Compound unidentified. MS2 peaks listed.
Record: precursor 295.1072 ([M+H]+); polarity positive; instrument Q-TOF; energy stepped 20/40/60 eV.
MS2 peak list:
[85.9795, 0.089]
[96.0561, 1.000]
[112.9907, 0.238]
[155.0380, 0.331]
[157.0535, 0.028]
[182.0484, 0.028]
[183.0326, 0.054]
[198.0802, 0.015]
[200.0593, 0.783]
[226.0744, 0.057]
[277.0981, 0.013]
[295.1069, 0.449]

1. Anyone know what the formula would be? C12H15ClN6O
2. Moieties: amide, pyrimidine, aryl chloride
3. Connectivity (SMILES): CC(C)c1ncc(Cl)c(C(=O)NC(C)c2nc[nH]n2)n1
